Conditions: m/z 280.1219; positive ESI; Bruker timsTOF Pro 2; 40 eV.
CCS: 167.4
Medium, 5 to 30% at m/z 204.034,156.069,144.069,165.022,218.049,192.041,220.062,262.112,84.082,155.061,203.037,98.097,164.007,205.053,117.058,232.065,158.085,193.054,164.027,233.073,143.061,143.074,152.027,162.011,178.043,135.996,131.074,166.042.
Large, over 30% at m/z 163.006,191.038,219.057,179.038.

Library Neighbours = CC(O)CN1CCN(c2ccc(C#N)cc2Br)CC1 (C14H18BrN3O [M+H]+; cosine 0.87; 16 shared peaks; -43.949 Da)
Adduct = [M+H]+
Candidate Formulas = C10H19FN3O3P (-0.7 ppm), C14H18ClN3O (+2.8 ppm), C7H15ClFN9 (+8.3 ppm); 23 CHNOPSFCl formulas within 10 ppm
Formula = C14H18ClN3O
Smiles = CC(O)CN1CCN(c2cc(Cl)ccc2C#N)CC1
Name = 4-chloro-2-{4-[(2R)-2-hydroxypropyl]piperazin-1-yl}benzonitrile
